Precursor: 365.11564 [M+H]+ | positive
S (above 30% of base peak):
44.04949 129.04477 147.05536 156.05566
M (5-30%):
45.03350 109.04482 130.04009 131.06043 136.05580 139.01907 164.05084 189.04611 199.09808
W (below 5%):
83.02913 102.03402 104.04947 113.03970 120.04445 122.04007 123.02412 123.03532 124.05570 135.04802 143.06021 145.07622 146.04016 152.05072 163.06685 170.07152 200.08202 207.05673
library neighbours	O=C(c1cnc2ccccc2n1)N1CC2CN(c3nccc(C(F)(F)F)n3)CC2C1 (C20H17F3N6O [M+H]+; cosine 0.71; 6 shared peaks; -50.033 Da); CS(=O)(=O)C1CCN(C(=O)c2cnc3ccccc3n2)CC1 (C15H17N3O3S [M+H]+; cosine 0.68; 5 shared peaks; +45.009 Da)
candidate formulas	C18H13FN6O2 (-0.1 ppm), C11H21N6O4PS (+0.3 ppm), C10H15ClF2N10O (-0.9 ppm), C11H18F5N4O2P (-1.1 ppm), C23H18F2S (-3.7 ppm); 62 CHNOPSFCl formulas within 5 ppm
formula	C18H13FN6O2
smiles	n1c(C(=O)NCCn2nnc3ccc(F)cc3c2=O)cnc2ccccc12
instrument	Orbitrap ID-X
collision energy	NCE 60%
